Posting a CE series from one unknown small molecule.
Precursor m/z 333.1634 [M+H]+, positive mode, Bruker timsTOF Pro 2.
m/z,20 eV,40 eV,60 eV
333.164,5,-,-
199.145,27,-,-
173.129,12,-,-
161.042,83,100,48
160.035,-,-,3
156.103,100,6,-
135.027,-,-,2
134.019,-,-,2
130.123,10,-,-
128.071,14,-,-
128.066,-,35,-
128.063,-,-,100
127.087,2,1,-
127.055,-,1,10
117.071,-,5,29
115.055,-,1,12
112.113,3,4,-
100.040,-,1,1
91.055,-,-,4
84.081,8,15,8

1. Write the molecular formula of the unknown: C18H24N2O2S
2. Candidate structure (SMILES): C(=O)(NC(C)c1csc2ccccc12)N1CCC(OCC)CC1
